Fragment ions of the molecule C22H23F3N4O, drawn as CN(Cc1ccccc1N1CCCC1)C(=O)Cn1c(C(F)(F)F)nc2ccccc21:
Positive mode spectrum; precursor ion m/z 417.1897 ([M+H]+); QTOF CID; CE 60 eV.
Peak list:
pk 160.112 100
pk 118.065 29
pk 91.055 17
pk 199.048 16
pk 158.097 10
pk 117.058 6
pk 179.042 4
pk 130.065 3
